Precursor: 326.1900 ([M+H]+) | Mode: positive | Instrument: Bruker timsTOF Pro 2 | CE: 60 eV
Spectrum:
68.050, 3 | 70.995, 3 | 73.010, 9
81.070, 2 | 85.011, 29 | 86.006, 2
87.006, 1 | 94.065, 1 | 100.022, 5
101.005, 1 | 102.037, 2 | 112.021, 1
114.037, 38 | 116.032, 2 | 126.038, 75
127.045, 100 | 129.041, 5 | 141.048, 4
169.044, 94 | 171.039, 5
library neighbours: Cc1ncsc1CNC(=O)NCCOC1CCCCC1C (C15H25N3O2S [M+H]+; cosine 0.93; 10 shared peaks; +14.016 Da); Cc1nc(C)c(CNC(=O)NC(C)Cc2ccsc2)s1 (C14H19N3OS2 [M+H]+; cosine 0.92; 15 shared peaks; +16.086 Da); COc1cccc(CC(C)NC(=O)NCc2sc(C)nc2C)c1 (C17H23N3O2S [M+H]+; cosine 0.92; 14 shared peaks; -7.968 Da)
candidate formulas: C16H27N3O2S (+1.0 ppm), C21H24FNO (-4.5 ppm), C13H31N3O2S2 (-9.4 ppm); 25 CHNOPSFCl formulas within 10 ppm
formula: C16H27N3O2S
rdbe: 5
smiles: Cc1nc(C)c(CNC(=O)NCC2CCOC2C(C)(C)C)s1
